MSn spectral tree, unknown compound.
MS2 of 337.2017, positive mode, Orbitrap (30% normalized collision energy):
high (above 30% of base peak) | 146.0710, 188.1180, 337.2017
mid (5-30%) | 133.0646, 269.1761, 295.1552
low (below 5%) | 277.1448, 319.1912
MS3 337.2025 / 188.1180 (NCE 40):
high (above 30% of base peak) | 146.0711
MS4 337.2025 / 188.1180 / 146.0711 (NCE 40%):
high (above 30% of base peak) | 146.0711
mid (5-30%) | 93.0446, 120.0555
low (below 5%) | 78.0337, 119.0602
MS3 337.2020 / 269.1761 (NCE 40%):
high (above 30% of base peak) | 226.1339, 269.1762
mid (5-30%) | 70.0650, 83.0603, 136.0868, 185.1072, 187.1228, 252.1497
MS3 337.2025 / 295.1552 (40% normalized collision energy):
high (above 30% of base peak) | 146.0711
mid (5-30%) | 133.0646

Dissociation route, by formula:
C20H25N4O+, minus C9H11NO gives C11H14N3+, minus C3H6 gives C8H8N3+
C20H25N4O+, minus C3H6 gives C17H19N4O+
- Adduct: [M+H]+
- What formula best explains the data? C20H24N4O
- Compound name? 3,5-DIMETHYL-N-{2-[3-(PROPAN-2-YL)-3H-IMIDAZO[4,5-B]PYRIDIN-2-YL]ETHYL}BENZAMIDE
- Structure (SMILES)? Cc1cc(C)cc(C(=O)NCCc2nc3cccnc3n2C(C)C)c1
